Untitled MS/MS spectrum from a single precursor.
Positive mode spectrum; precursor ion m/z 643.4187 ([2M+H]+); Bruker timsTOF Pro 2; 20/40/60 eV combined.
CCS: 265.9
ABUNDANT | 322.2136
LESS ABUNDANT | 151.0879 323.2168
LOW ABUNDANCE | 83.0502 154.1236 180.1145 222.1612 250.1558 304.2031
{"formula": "C17H27N3O3", "smiles": "C1COCC12CN(C(=O)c1cc(C(C)(C)C)n[nH]1)CC(C)(C)O2"}
